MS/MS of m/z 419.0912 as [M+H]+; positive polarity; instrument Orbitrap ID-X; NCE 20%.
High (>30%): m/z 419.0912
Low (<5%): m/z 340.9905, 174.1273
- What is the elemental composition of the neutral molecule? C20H22N2O2S3
- Equivalents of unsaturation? 11
- Inferred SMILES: c1(-c2csc(S(=O)(=O)N3CCC(Cc4ccccc4)CC3)c2)nc(C)cs1
- Which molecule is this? 4-BENZYL-1-{[4-(4-METHYL-1,3-THIAZOL-2-YL)THIOPHEN-2-YL]SULFONYL}PIPERIDINE
